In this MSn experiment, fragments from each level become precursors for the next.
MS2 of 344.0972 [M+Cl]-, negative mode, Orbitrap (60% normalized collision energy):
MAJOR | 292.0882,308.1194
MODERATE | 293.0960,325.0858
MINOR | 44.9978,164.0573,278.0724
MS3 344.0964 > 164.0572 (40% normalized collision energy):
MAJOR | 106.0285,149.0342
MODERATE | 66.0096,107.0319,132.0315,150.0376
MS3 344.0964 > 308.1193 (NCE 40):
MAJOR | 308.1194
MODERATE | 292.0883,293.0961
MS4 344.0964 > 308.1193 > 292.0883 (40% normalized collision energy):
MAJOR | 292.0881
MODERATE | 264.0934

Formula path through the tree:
C18H16ClFN3O- -(ClH)-> C18H15FN3O- -(CH4)-> C17H11FN3O-
Formula: C18H16FN3O
Smiles: CC(C)(C)c1nc2c3cc[nH]c(=O)c3c3cc(F)ccc3c2[nH]1
Name: Pyridone 6
